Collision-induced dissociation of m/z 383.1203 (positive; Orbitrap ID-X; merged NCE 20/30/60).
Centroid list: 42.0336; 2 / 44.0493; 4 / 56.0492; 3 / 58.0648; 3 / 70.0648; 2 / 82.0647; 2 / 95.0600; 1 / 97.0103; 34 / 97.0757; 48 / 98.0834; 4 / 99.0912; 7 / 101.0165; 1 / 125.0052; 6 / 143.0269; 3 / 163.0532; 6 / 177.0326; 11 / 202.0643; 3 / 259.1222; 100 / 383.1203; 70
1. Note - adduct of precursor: [M+H]+
2. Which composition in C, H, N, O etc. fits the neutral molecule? C16H22N4O3S2
3. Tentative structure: Cc1nc(S(=O)(=O)N2CCCN(C(=O)Cc3cccs3)CC2)cn1C
